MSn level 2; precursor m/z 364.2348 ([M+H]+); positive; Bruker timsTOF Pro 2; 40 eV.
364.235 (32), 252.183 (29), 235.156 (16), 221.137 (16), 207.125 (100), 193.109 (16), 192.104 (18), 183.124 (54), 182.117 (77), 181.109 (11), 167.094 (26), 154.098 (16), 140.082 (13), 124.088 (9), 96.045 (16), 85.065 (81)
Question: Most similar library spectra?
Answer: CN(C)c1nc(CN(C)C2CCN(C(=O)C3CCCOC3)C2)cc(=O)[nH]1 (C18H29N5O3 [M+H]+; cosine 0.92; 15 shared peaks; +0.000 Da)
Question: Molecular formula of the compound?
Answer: C18H29N5O3
Question: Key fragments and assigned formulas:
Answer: 252.183 C12H22N5O+, 207.125 C10H15N4O+, 183.124 C8H15N4O+, 182.117 C10H16NO2+, 85.065 C5H9O+
Question: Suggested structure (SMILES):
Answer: CC1CCC(C(=O)N2CCC(N(C)Cc3cc(=O)[nH]c(N(C)C)n3)C2)O1
